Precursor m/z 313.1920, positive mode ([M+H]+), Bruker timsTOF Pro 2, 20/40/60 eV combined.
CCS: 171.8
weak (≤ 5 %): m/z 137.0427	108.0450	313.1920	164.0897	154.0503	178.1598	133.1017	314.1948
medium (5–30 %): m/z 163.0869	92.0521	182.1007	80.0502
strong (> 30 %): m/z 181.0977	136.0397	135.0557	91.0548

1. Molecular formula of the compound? C19H24N2O2
2. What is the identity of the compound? N-ethyl-6-methyl-4-oxo-N-(1-phenylbutan-2-yl)-1,4-dihydropyridine-3-carboxamide
3. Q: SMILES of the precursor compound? CCC(Cc1ccccc1)N(CC)C(=O)c1c[nH]c(C)cc1=O
